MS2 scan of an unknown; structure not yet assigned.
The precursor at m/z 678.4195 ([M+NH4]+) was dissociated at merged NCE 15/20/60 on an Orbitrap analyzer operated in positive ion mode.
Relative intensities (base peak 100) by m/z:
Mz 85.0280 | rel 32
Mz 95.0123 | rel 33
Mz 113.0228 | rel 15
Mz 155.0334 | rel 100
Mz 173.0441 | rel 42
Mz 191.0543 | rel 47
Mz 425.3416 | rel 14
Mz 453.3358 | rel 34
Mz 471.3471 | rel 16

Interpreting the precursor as [M+NH4]+ gives M = 678.4195 - 18.0338, i.e. 660.3857 Da.
Of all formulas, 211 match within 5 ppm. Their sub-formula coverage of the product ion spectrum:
C36H59F3O3S2 -0.1 ppm, 100%
C30H53FN6O9 -0.2 ppm, 100%
C34H48N10O4 -0.5 ppm, 100%
C37H56O10 -2.5 ppm, 100%
Equal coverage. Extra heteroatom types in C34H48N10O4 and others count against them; C37H56O10 stands (-2.5 ppm, RDBE 10).
Key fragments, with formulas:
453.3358 C30H45O3+, loss of C7H15NO7
191.0543 C7H11O6+, loss of C30H49NO4
173.0441 C7H9O5+, loss of C30H51NO5
155.0334 C7H7O4+, loss of C30H53NO6
95.0123 C5H3O2+, loss of C32H57NO8
Possible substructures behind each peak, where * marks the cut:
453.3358 *C1CCC2(C)C(CCC3(C)C2CC=C2C4CC(C)(C)CCC4(C(=O)O)CCC23C)C1(C)C=O
191.0543 *C1OC(C(=O)OC)C(O)C(O)C1O
Can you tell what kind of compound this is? Lipids and lipid-like molecules > Prenol lipids
Occurrence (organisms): Silene vulgaris
Pretty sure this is gypsogenin-3-O-glucuronide, C37H56O10, SMILES COC(=O)C1OC(OC2CCC3(C)C(CCC4(C)C3CC=C3C5CC(C)(C)CCC5(C(=O)O)CCC34C)C2(C)C=O)C(O)C(O)C1O.
Stereochemistry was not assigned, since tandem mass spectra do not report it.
